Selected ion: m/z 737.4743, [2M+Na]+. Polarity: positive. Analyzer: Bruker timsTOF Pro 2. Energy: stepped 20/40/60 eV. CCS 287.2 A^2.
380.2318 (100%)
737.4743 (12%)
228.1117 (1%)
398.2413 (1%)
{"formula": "C21H31N3O2", "fragments": "380.2318 C21H31N3NaO2+", "smiles": "O=C(c1cc(C2CCCCC2)n[nH]1)N1CC2(CCC2)C1C1CCOCC1"}
